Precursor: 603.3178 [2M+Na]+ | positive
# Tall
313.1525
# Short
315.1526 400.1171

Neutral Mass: 290.1630
Formula: C16H22N2O3
Fragments: 313.1525 C16H22N2NaO3+
Instrument: Bruker timsTOF Pro 2
Collision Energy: 40 eV
Ccs: 252.0
